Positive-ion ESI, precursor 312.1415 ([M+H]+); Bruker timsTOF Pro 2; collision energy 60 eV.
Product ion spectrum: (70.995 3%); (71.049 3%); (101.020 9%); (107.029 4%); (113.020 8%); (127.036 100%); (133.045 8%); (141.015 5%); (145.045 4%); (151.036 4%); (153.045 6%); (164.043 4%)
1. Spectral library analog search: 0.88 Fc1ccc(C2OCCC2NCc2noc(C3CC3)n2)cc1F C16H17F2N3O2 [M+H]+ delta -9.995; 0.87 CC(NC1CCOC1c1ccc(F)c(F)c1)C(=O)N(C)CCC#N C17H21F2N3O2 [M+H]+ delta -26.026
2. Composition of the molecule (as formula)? C16H19F2NO3
3. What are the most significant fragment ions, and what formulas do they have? 164.043 C10H6F2+; 151.036 C9H5F2+; 145.045 C10H6F+; 141.015 C7H3F2O+; 133.045 C9H6F+; 127.036 C7H5F2+; 113.020 C6H3F2+; 107.029 C7H4F+
4. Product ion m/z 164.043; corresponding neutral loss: C6H14NO3
5. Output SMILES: COC(=O)C(NC1CCOC1c1ccc(F)c(F)c1)C1CC1
